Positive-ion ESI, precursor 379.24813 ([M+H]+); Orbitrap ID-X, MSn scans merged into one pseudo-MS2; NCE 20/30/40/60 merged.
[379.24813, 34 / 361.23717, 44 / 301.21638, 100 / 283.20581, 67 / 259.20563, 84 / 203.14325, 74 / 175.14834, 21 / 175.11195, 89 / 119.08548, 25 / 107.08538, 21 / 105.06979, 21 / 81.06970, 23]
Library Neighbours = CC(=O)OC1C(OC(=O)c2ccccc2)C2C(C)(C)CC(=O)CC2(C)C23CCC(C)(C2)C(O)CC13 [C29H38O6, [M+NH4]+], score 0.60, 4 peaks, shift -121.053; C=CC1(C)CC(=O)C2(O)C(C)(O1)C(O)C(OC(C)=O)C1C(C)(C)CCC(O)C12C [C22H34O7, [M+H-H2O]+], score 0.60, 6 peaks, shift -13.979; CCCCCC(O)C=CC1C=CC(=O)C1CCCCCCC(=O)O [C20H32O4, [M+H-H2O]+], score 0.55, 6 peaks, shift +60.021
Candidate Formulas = C22H34O5 (+0.6 ppm), C13H28F2N10O (-1.9 ppm), C19H35FO6 (-2.4 ppm), C23H30N4O (-2.9 ppm), C15H32ClFN8 (-3.7 ppm); 17 CHNOPSFCl formulas within 5 ppm
Formula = C22H34O5
Class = Diterpenoids
Smiles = CC(=O)OCC1=CC(=O)CC2C1(C)CCC(C)C2(C)CCC(C)CC(=O)O
